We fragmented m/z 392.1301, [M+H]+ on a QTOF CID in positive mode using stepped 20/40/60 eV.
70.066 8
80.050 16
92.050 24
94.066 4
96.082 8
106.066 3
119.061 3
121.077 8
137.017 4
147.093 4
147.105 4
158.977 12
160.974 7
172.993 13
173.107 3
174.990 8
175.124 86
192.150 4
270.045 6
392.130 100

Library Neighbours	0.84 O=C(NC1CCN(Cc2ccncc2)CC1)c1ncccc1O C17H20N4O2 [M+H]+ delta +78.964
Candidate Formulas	C15H20ClF2N5O3 (+1.4 ppm), C20H23Cl2N3O (+2.6 ppm), C21H20F3NOS (+2.7 ppm), C15H17N7O6 (-3.1 ppm), C16H23FNO7P (+8.2 ppm); 131 CHNOPSFCl formulas within 10 ppm
Formula	C20H23Cl2N3O
Precursor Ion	C20H24Cl2N3O+
Rdbe	10
Smiles	O=C(CCc1ccc(Cl)cc1Cl)NC1CCN(Cc2ccncc2)CC1
Name	3-(2,4-dichlorophenyl)-N-{1-[(pyridin-4-yl)methyl]piperidin-4-yl}propanamide
